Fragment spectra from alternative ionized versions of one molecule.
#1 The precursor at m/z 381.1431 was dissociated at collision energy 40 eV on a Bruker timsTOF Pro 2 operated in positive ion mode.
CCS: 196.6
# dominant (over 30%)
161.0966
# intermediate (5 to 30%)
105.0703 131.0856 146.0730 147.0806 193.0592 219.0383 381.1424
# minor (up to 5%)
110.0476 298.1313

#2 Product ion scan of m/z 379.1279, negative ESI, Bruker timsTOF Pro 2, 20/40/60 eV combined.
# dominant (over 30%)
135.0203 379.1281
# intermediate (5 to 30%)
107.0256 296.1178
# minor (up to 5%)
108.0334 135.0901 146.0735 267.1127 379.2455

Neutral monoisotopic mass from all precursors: 380.1358 from 381.1431 as [M+H]+, 380.1352 from 379.1279 as [M-H]-.
Give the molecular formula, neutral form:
C19H19F3N2O3
Exercise: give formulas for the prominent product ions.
from the [M+H]+ precursor, 219.0383 C8H6F3N2O2+; 161.0966 C11H13O+; 147.0806 C10H11O+; 146.0730 C10H10O+; 105.0703 C8H9+
Proposed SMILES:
COc1cc(C2(C(=O)Nc3ccc(OCC(F)(F)F)nc3)CC2)ccc1C
